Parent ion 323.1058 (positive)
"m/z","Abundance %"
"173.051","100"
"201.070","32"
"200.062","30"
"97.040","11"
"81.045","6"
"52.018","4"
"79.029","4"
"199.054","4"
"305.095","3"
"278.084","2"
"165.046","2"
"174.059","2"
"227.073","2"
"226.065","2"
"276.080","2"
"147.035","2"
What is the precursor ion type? [M+H]+
Neutral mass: 322.0978
What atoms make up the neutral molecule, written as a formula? C16H11FN6O
Fragment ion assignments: 200.062 C11H7FN3+; 81.045 C4H5N2+; 79.029 C4H3N2+
Structure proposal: O=C(NNc1nc2cc(F)ccc2n2cccc12)c1cnccn1
Which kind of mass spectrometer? Orbitrap ID-X
CE: NCE 60
